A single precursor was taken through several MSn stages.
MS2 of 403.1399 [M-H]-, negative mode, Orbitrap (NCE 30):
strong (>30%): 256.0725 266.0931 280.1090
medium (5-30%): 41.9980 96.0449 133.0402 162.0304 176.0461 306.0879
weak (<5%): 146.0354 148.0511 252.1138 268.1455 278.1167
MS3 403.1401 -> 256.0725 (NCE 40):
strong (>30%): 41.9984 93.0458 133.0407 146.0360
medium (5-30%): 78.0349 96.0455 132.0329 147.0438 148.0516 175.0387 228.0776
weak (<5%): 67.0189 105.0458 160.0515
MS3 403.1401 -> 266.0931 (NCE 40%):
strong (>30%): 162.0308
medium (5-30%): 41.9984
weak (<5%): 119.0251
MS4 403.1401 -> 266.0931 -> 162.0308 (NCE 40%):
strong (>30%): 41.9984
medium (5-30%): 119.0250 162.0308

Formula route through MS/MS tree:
C22H19N4O4- -(C7H7NO2)-> C15H12N3O2- -(C8H8)-> C7H4N3O2-
FORMULA: C22H20N4O4
SMILES: c12cccnc1c(=O)n(CCc1ccccc1)c(=O)n2CC(=O)NCc1ccco1
